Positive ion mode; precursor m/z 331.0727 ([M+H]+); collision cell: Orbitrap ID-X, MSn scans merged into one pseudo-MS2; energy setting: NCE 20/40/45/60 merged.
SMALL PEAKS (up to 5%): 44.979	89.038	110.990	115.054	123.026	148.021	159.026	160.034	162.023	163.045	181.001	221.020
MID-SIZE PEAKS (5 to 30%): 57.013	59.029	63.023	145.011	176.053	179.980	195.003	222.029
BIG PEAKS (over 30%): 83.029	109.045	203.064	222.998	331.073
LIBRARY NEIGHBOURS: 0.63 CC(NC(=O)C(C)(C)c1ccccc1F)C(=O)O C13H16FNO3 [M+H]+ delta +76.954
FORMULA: C17H15FN2S2
PRECURSOR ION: C17H16FN2S2+
SMILES: Cc1nc(SCc2ccc(F)cc2)c2c3c(sc2n1)CCC3
NAME: 4-[(4-fluorobenzyl)sulfanyl]-2-methyl-6,7-dihydro-5H-cyclopenta[4,5]thieno[2,3-d]pyrimidine
